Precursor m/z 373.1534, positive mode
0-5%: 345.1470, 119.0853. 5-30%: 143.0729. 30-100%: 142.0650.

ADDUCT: [M+H]+
CANDIDATE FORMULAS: C23H23ClF2 (+1.3 ppm), C16H30Cl2O5 (-2.4 ppm), C16H25N2O6P (+3.0 ppm), C19H16N8O (+3.8 ppm); 49 CHNOPSFCl formulas within 5 ppm
FORMULA: C19H16N8O
CLASS: Quinolines and derivatives
SMILES: OCCn1cc(-c2cnc3nnn(Cc4ccc5ncccc5c4)c3n2)cn1
INSTRUMENT: Orbitrap ID-X
COLLISION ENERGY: NCE 15%
